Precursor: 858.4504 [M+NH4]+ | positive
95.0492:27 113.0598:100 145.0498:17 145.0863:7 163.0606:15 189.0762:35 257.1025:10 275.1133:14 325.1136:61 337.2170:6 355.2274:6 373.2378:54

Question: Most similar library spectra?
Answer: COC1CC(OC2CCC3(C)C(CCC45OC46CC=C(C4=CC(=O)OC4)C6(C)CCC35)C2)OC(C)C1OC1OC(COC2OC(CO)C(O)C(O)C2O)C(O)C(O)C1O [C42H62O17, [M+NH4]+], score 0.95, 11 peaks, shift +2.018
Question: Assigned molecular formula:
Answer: C42H64O17
Question: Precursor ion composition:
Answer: C42H68NO17+
Question: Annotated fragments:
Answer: 373.2378 C23H33O4+, 325.1136 C12H21O10+, 275.1133 C12H19O7+, 189.0762 C8H13O5+, 163.0606 C6H11O5+, 145.0498 C6H9O4+, 113.0598 C6H9O2+, 95.0492 C6H7O+
Question: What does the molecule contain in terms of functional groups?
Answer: lactone; alcohol; methoxy; glycoside; steroid-type tetracycle
Question: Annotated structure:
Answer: COC1CC(OC2CCC3(C)C(=CCC4C3CCC3(C)C(C5=CC(=O)OC5)CCC43O)C2)OC(C)C1OC1OC(COC2OC(CO)C(O)C(O)C2O)C(O)C(O)C1O
Question: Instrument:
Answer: Orbitrap ID-X
Question: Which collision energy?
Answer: 15% (normalized)
